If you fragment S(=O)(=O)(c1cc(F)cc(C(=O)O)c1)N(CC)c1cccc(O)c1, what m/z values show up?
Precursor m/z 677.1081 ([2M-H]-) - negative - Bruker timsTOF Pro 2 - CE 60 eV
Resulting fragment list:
[95.031:0.04 C6H4F-, 158.992:0.57 C6H4FO2S-, 159.062:0.35, 201.059:0.06, 202.066:0.05, 230.099:1.00, 294.060:0.04 C14H13FNO3S-, 338.050:0.11 C15H13FNO5S-]
